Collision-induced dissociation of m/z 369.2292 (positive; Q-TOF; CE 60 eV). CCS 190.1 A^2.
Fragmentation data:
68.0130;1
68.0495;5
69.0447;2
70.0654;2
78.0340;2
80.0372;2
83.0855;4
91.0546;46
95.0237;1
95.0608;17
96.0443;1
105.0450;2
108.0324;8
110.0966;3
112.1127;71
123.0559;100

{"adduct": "[M+H]+", "precursor_ion": "C21H29N4O2+", "formula": "C21H28N4O2", "smiles": "CCc1[nH]ncc1C(=O)N1CC(C)C(CCNC(=O)Cc2ccccc2)C1", "name": "rac-N-{2-[(3R,4R)-1-(5-ethyl-1H-pyrazole-4-carbonyl)-4-methylpyrrolidin-3-yl]ethyl}-2-phenylacetamide"}
